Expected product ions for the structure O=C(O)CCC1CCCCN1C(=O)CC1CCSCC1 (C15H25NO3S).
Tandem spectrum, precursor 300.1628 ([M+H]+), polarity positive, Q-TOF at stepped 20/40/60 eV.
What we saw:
Moderate: m/z 81.070 [C6H9+], 122.097 [C8H12N+], 300.163 [C15H26NO3S+]
Major: m/z 99.027 [C5H7S+], 115.058 [C6H11S+], 140.107 [C8H14NO+], 143.053 [C7H11OS+], 158.118 [C8H16NO2+]
Ion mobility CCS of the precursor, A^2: 173.0
